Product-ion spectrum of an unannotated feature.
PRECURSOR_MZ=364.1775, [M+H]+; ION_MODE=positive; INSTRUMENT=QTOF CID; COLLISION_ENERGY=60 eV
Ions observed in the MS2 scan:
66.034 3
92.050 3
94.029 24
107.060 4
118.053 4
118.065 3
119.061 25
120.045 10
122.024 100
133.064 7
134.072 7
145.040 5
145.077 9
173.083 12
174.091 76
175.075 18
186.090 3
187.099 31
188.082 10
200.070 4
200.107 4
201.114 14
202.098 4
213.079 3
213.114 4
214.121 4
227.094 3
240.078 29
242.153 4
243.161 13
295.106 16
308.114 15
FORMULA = C20H21N5O2
SMILES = O=C(Nc1ccc(-c2nnc3n2CCCCCC3)cc1)c1ccc(=O)[nH]c1
